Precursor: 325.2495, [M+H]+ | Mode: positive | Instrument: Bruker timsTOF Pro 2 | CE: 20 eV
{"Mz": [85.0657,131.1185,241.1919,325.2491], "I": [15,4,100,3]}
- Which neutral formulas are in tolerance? C18H32N2O3 (+2.9 ppm), C16H29FN6 (-4.8 ppm), C18H35ClF2 (+8.3 ppm); 12 CHNOPSFCl formulas within 10 ppm
- Give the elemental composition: C18H32N2O3
- Determine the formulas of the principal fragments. 241.1919 C13H25N2O2+, 131.1185 C6H15N2O+, 85.0657 C5H9O+
- Lost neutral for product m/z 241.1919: C5H8O
- Structure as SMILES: O=C(C1CCCCC1)N1CCN(CCOC2CCCCO2)CC1
